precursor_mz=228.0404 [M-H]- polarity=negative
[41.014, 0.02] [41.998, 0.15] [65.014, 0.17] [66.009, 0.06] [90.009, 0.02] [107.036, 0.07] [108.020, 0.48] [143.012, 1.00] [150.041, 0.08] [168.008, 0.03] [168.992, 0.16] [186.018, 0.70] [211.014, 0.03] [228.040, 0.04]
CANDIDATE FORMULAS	C6H8ClN7O (-0.9 ppm), C6H7F4N3O2 (+1.0 ppm), C7H11F3NO2P (-1.2 ppm), C8H11ClF3NO (-2.0 ppm), C11H7N3O3 (-4.6 ppm); 9 CHNOPSFCl formulas within 5 ppm
FORMULA	C6H8ClN7O
FRAGMENTS	168.992 C5H2ClN4O-, 143.012 C4H4ClN4-, 41.998 CNO-
SMILES	O=C(N=C(N)N)c1nc(Cl)c(N)nc1N
NAME	Amiloride
INSTRUMENT	Orbitrap ID-X
COLLISION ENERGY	NCE 30%
